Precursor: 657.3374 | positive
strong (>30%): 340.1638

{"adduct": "[2M+Na]+", "formula": "C17H23N3O3", "fragments": "340.1638 C17H23N3NaO3+", "instrument": "Bruker timsTOF Pro 2", "collision_energy": "20 eV", "ccs": "249.7"}
